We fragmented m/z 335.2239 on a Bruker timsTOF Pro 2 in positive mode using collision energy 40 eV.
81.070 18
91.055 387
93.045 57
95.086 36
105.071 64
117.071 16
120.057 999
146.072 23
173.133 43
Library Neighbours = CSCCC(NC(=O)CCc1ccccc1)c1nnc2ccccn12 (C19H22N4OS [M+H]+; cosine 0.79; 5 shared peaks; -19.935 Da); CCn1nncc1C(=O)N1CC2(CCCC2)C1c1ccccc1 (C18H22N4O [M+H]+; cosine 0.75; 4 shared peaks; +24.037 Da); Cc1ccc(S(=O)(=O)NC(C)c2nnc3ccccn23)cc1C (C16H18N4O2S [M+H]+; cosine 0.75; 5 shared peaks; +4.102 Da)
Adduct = [M+H]+
Candidate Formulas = C18H27FN4O (-0.8 ppm), C21H26N4 (+2.6 ppm), C18H30N4S (-7.5 ppm); 20 CHNOPSFCl formulas within 10 ppm
Formula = C21H26N4
Name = [cyclohexyl(phenyl)methyl](1-{[1,2,4]triazolo[4,3-a]pyridin-3-yl}ethyl)amine
Smiles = CC(NC(c1ccccc1)C1CCCCC1)c1nnc2ccccn12
